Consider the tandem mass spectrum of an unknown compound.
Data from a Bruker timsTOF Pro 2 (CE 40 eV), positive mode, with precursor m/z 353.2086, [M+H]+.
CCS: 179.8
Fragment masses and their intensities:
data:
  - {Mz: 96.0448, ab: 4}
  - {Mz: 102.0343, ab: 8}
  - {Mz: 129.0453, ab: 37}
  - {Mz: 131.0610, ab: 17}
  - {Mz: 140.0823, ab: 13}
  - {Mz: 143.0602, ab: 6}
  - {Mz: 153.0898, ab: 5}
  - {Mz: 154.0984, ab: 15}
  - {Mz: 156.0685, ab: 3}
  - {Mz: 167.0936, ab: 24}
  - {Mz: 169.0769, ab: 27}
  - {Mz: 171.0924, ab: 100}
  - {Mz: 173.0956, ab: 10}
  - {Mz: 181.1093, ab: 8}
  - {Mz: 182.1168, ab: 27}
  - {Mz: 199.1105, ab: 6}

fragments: 182.1168 C8H14N4O+, 171.0924 C11H11N2+, 169.0769 C11H9N2+, 167.0936 C7H11N4O+, 154.0984 C7H12N3O+, 140.0823 C6H10N3O+, 131.0610 C8H7N2+, 129.0453 C8H5N2+
formula: C19H24N6O
groups: tertiary amine; aniline nitrogen; nitrile; benzene ring; pyrrolidine; pyrimidine
smiles: CN(C)c1nc(CN(C)C2CCN(c3ccc(C#N)cc3)C2)cc(=O)[nH]1
